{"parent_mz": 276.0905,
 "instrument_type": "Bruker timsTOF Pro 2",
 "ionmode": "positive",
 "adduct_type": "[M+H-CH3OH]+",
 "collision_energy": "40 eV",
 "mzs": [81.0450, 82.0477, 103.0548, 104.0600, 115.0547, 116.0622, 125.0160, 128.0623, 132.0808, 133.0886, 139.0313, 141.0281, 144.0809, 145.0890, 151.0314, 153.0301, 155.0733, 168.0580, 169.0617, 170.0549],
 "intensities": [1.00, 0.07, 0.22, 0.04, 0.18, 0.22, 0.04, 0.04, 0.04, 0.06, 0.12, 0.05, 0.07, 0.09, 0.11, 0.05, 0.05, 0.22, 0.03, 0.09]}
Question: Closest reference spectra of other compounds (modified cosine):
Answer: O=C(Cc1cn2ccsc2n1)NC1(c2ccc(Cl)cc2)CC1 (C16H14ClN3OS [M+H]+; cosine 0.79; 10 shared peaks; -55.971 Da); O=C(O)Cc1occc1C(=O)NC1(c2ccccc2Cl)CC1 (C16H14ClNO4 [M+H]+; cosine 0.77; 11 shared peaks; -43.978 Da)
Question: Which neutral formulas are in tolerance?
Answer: C10H21ClF3N3S (-0.8 ppm), C12H19ClFN3O3 (-1.5 ppm), C15H18ClN3O2 (+2.2 ppm), C14H23Cl2NO2 (-3.7 ppm), C13H22FNO2S2 (+6.0 ppm); 41 CHNOPSFCl formulas within 10 ppm
Question: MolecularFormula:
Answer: C15H18ClN3O2
Question: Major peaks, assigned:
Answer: 168.0580 C9H11ClN+, 151.0314 C9H8Cl+, 145.0890 C10H11N+, 139.0313 C8H8Cl+, 116.0622 C9H8+, 115.0547 C9H7+, 103.0548 C8H7+, 81.0450 C4H5N2+
Question: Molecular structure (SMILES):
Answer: COC(c1ccc(Cl)cc1)C(C)NC(=O)Cn1cccn1
Question: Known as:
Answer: N-[1-(4-chlorophenyl)-1-methoxypropan-2-yl]-2-(1H-pyrazol-1-yl)acetamide
